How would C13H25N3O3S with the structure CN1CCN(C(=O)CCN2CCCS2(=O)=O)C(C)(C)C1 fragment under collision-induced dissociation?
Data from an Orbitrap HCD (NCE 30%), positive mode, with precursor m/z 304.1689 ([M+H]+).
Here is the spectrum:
strong (>30%): 219.0800 [C8H15N2O3S+]
medium (5-30%): 86.0964 [C5H12N+] 98.0601 [C5H8NO+] 129.1386 [C7H17N2+] 134.0271 [C4H8NO2S+] 304.1692 [C13H26N3O3S+]
